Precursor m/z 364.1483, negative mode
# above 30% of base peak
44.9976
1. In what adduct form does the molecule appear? [M+HCOO]-
2. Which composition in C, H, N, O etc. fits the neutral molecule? C17H19F2N3O
3. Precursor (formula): C18H20F2N3O3-
4. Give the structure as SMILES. O=C(C1CCC(F)(F)CC1)N1CC(n2cnc3ccccc32)C1
5. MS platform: Orbitrap ID-X
6. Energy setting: 20% (normalized)
